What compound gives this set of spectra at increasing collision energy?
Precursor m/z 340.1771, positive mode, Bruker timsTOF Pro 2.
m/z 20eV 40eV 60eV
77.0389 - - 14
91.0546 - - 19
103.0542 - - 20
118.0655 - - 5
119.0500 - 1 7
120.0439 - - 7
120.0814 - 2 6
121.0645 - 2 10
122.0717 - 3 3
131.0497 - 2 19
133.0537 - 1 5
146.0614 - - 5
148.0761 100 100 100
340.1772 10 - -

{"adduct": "[M+H]+", "fragments": "148.0761 C9H10NO+, 131.0497 C9H7O+, 121.0645 C8H9O+, 103.0542 C8H7+, 91.0546 C7H7+, 77.0389 C6H5+", "formula": "C18H21N5O2", "smiles": "N1CCOc2ccccc2C1C(=O)N1CCN(c2cnccn2)CC1"}
